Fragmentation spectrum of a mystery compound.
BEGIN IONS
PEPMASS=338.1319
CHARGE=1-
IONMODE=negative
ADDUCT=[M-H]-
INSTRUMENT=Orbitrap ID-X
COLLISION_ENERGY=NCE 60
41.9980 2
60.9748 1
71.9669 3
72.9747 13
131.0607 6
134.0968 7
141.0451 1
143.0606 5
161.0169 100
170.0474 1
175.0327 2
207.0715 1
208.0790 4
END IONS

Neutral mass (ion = [M-H]-): 338.1319 + 1.0073 = 339.1392 Da.
A 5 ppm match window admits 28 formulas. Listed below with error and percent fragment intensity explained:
C12H18FN9S +0.5 ppm, 83%
C11H20ClF2N7O +1.7 ppm, 76%
C11H17N9O4 -3.5 ppm, 88%
C19H21N3OS -4.0 ppm, 100%
C13H20F3N3O4 -4.2 ppm, 76%
A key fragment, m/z 72.9747, matches C2HOS- derived from C19H21N3OS and has no counterpart in C11H17N9O4.
Best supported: C19H21N3OS, mass error -4.0 ppm, RDBE 11.
Product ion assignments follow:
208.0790 C11H14NOS-, loss of C8H6N2
161.0169 C8H5N2S-, loss of C11H15NO
134.0968 C9H12N-, loss of C10H8N2OS
131.0607 C8H7N2-, loss of C11H13NOS
72.9747 C2HOS-, loss of C17H19N3
Likely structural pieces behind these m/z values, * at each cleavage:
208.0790 *SCC(=O)Nc1c(C)cc(C)cc1C
161.0169 *SCc1nc2ccccc2[nH]1
134.0968 *Nc1c(C)cc(C)cc1C
131.0607 *Cc1nc2ccccc2[nH]1
Compound: Cc1cc(C)c(NC(=O)CSCc2nc3ccccc3[nH]2)c(C)c1; Formula: C19H21N3OS
Isomeric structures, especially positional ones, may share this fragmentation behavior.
